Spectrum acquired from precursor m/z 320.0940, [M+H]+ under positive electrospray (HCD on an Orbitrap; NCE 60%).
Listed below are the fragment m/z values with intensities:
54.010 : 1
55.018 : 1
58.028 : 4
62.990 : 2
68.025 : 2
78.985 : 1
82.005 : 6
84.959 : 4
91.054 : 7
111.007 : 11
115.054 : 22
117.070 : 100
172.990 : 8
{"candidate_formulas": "C10H18N5O3PS (-0.2 ppm), C16H17NO4S (-3.5 ppm), C14H11F2N5O2 (-4.3 ppm), C12H19ClN3O3P (+4.6 ppm); 31 CHNOPSFCl formulas within 5 ppm", "formula": "C16H17NO4S", "fragments": "172.990 C6H5O4S+; 117.070 C9H9+; 115.054 C9H7+", "diagnostic_ions": "91.054 = benzyl/tropylium", "groups": "amide; sulfone; benzene ring; furan", "smiles": "CN(C(=O)c1ccc(S(C)(=O)=O)o1)C1CCc2ccccc21"}
